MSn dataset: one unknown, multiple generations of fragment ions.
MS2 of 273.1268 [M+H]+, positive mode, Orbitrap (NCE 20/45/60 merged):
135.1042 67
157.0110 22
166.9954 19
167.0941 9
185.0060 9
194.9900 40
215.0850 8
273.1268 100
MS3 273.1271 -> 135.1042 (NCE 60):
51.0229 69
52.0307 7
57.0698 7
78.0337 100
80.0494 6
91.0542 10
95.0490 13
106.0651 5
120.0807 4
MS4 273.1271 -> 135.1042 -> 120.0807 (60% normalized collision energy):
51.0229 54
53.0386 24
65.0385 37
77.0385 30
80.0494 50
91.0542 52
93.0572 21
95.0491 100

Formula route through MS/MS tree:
C12H21N2O3S+ -(C3H8NO3S)-> C9H13N+ -(CH3)-> C8H10N+
FORMULA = C12H20N2O3S
SMILES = CC(O)CNS(=O)(=O)c1ccc(C(C)(C)C)nc1
